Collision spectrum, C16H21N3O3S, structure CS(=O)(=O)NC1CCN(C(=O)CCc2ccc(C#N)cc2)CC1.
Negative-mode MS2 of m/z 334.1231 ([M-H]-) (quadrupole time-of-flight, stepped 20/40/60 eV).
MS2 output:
strong (>30%): 177.0702 334.1239
medium (5-30%): 93.9970 162.0466
weak (<5%): 78.9737 78.9862 120.0117
